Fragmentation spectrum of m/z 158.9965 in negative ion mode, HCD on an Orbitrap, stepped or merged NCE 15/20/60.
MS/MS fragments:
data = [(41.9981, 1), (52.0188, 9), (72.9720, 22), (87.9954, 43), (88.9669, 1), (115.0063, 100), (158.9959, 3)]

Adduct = [M-H]-
Neutral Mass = 160.0040
Precursor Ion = C5H4ClN2O2-
Fragments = 115.0063 C4H4ClN2-
Neutral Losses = CO2 (carbon dioxide) to 115.0063
Formula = C5H5ClN2O2
Rdbe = 4
Groups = carboxylic acid; pyrazole; aryl chloride
Smiles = Cn1ncc(Cl)c1C(=O)O
